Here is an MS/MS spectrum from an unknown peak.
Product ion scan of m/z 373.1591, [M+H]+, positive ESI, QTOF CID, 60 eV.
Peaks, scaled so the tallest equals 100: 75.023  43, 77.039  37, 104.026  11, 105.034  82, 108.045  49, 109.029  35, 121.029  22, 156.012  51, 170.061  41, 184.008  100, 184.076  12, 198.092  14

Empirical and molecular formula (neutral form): C20H24N2O3S. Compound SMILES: Cc1cccc(NC(=O)c2cccc(S(=O)(=O)NC3CCCC3)c2)c1C.
